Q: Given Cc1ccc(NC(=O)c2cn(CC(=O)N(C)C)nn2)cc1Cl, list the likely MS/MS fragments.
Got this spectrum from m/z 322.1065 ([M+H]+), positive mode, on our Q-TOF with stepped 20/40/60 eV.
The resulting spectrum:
Ion m/z,Relative,assignment
86.0605,100,C4H8NO+
125.0715,19,
153.0670,85,
181.0730,13,
185.0714,46,
187.0860,20,
221.0482,51,
CCS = 172.3
